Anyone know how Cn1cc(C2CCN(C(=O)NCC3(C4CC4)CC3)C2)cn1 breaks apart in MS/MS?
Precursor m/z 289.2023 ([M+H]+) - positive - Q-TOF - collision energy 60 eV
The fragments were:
m/z (Th)  int
95.061  1.00
94.065  0.36
93.058  0.36
135.093  0.30
119.061  0.23
108.081  0.21
133.077  0.20
120.068  0.19
CCS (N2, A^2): 172.3
